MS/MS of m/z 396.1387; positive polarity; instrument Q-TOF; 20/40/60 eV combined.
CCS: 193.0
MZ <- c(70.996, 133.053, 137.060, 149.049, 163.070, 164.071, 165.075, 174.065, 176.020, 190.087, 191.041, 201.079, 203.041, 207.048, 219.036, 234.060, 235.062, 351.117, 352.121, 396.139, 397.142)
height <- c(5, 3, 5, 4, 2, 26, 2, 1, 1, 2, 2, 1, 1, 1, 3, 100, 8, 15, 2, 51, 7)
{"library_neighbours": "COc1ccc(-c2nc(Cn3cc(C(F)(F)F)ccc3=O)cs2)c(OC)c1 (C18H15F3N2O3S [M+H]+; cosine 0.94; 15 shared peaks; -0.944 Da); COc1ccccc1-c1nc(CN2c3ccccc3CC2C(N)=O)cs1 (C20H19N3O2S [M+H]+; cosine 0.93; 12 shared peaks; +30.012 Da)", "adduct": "[M+H]+", "neutral_mass": "395.1304", "candidate_formulas": "C15H26ClF4NO2S (+1.3 ppm), C14H26F4NO3PS (+1.8 ppm), C21H21N3O3S (+2.7 ppm), C13H25N5O5S2 (+4.3 ppm), C22H14FN7 (+4.9 ppm); 139 CHNOPSFCl formulas within 10 ppm", "formula": "C21H21N3O3S", "fragments": "351.117 C20H19N2O2S+, 234.060 C12H12NO2S+, 137.060 C8H9O2+", "neutral_losses": "CH3NO (formamide (or NH3 + CO)) to 351.117", "smiles": "COc1ccc(-c2nc(CN3c4ccccc4CC3C(N)=O)cs2)c(OC)c1"}
